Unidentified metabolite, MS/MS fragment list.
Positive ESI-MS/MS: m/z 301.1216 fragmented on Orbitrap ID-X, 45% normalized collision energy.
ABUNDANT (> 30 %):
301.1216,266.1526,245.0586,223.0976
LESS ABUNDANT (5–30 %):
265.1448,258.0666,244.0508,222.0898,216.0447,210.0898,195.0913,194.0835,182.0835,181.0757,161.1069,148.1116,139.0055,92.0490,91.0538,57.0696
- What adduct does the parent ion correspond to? [M+H]+
- Based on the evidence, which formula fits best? C16H17ClN4
- Structure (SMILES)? CCCCc1ccc(-n2nc3cc(N)c(Cl)cc3n2)cc1
- Known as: 2-(4-butylphenyl)-6-chloro-2H-1,2,3-benzotriazol-5-amine
